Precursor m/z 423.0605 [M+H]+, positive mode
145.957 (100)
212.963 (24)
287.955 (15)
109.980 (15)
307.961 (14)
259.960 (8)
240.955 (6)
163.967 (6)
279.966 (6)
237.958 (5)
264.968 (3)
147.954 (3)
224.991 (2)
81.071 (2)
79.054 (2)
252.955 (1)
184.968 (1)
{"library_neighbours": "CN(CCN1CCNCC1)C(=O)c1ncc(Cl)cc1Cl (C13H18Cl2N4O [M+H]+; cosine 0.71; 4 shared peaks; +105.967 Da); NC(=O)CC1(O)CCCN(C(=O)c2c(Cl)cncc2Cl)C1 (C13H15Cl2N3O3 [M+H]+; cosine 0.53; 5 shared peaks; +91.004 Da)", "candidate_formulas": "C16H15Cl2F3N4O2 (+1.9 ppm), C22H15FN2O2S2 (-6.3 ppm), C19H16FO8P (-8.2 ppm); 316 CHNOPSFCl formulas within 10 ppm", "formula": "C16H15Cl2F3N4O2", "precursor_ion": "C16H16Cl2F3N4O2+", "fragments": "307.961 C10H3Cl2F3N3O+, 279.966 C9H3Cl2F3N3+", "groups": "amide, alcohol, pyridine, pyrazole, trifluoromethyl, aryl chloride", "smiles": "CC=CCC(CO)NC(=O)c1cnn(-c2ncc(Cl)cc2Cl)c1C(F)(F)F", "instrument": "Bruker timsTOF Pro 2", "collision_energy": "60 eV", "ccs": "190.1"}
